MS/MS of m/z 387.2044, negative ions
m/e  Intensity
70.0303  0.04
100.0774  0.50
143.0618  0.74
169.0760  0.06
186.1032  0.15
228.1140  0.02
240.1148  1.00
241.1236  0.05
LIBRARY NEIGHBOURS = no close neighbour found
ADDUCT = [M+HCOO]-
NEUTRAL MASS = 342.2056
CANDIDATE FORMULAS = C16H27FN4O3 (-1.5 ppm), C19H26N4O2 (+1.8 ppm), C12H23FN10O (+6.3 ppm), C12H31FN6S2 (+7.7 ppm); 34 CHNOPSFCl formulas within 10 ppm
FORMULA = C19H26N4O2
PRECURSOR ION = C20H27N4O4-
SMILES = CC(C)(C)C(=O)NCCC(=O)NCCNc1ccc2ccccc2n1
INSTRUMENT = Bruker timsTOF Pro 2
COLLISION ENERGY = 40 eV
CCS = 199.1
